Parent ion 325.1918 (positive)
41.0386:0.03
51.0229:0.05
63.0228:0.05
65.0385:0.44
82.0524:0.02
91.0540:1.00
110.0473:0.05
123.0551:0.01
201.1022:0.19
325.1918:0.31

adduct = [M+H]+
candidate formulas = C17H25FN2O3 (-1.2 ppm), C11H26FN6O2P (+2.0 ppm), C20H24N2O2 (+2.3 ppm), C12H28N4O4S (+4.3 ppm); 15 CHNOPSFCl formulas within 5 ppm
formula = C20H24N2O2
fragments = 201.1022 C12H13N2O+, 110.0473 C5H6N2O+, 91.0540 C7H7+, 65.0385 C5H5+, 63.0228 C5H3+, 51.0229 C4H3+
smiles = O=C(CCC1CCCC1)Nc1ncccc1OCc1ccccc1
instrument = Orbitrap ID-X, MSn scans merged into one pseudo-MS2
collision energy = merged NCE 20/30/40/60
